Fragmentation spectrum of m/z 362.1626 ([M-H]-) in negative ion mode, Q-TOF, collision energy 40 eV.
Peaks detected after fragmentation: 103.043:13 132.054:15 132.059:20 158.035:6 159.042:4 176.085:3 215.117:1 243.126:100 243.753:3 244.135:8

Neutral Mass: 363.1695
Precursor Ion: C20H20N5O2-
Formula: C20H21N5O2
Smiles: O=C(Nc1ccc2[nH]ncc2c1)C1CCN(C(=O)Nc2ccccc2)CC1
